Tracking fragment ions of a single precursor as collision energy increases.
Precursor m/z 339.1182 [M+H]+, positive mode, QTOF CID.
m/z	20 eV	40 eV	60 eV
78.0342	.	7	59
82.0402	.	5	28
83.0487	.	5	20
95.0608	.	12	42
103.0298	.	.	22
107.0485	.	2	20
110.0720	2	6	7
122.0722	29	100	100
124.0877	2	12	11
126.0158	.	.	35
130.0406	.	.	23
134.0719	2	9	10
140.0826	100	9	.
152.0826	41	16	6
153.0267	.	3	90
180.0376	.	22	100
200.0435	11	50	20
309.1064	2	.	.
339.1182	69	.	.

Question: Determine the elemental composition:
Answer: C14H13F3N6O
Question: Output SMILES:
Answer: C1CC(CNc2nc(C(F)(F)F)ccc2C#N)C(c2ncn[nH]2)O1
